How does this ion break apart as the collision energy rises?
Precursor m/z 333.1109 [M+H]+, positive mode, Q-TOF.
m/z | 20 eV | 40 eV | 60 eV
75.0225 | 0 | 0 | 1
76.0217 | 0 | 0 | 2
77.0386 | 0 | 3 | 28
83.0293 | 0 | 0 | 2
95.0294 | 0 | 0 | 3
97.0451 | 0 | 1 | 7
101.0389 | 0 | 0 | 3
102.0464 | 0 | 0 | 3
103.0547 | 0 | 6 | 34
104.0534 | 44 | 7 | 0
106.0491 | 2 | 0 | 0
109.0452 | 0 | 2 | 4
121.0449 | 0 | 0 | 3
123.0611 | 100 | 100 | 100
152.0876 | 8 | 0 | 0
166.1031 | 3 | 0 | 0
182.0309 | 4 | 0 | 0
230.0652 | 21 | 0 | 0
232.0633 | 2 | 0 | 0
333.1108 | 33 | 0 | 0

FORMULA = C14H21FN2O2S2
SMILES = Cc1ccc(F)cc1CNCCS(=O)(=O)N1CCSCC1
NAME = [(5-fluoro-2-methylphenyl)methyl][2-(thiomorpholine-4-sulfonyl)ethyl]amine
